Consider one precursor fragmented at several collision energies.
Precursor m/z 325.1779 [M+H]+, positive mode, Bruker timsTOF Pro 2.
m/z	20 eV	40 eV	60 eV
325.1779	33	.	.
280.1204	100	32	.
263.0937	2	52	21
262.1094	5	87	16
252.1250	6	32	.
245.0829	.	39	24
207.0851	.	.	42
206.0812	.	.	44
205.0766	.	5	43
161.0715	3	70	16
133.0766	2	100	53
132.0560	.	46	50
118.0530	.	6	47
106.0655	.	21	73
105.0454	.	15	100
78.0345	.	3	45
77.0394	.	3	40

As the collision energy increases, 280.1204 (C15H14N5O+) gives way to 105.0454 (C6H5N2+) as the dominant ion.
Which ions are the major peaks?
280.1204 C15H14N5O+, 263.0937 C15H11N4O+, 262.1094 C15H12N5+, 252.1250 C14H14N5+, 161.0715 C9H9N2O+, 133.0766 C8H9N2+, 132.0560 C7H6N3+, 118.0530 C7H6N2+
Candidate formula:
C17H20N6O
2D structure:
CN(C)C(=O)c1c[nH]nc1C1CCCN(c2cccnc2C#N)C1
